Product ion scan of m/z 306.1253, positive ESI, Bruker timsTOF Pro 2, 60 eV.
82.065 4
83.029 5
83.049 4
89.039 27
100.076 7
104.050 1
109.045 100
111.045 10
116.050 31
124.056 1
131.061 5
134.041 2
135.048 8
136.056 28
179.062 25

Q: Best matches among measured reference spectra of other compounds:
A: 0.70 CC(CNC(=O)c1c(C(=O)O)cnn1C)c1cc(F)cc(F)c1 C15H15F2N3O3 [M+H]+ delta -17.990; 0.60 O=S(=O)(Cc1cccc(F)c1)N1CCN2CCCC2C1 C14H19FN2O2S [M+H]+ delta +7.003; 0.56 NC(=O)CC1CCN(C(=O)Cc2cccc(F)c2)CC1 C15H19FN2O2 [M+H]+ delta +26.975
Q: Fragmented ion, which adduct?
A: [M+H]+
Q: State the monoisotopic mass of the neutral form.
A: 305.1176
Q: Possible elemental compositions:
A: C15H16FN3O3 (+1.5 ppm), C23H15N (-8.0 ppm), C8H19N9S2 (-8.1 ppm); 41 CHNOPSFCl formulas within 10 ppm
Q: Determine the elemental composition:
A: C15H16FN3O3
Q: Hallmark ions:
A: 109.045 = fluorobenzyl
Q: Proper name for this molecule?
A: N'-[4-(2-fluorophenyl)-1,3-oxazol-2-yl]hexanediamide
Q: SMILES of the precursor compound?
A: NC(=O)CCCCC(=O)Nc1nc(-c2ccccc2F)co1
